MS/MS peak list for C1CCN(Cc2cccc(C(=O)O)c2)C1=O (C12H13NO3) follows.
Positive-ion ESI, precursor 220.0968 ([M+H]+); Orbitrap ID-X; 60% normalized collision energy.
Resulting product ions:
S over 30%:
79.0541 91.0541 119.0492 135.0441
M 5 to 30%:
65.0385 95.0491 98.0600 107.0491
